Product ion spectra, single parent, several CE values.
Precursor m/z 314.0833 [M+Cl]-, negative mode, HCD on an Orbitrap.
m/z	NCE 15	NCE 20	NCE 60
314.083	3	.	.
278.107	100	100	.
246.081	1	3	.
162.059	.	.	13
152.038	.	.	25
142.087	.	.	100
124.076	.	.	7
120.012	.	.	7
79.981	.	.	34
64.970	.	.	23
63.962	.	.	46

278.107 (C11H20NO5S-) dominates at low energy and 142.087 (C7H12NO2-) at high energy.
Question: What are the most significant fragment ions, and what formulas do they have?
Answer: 278.107 C11H20NO5S-, 162.059 C6H12NO2S-, 152.038 C4H10NO3S-, 142.087 C7H12NO2-, 79.981 H2NO2S-, 64.970 HO2S-, 63.962 O2S-
Question: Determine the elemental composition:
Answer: C11H21NO5S
Question: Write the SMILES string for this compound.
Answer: COCC(C)S(=O)(=O)NC1CCC(C(=O)O)CC1
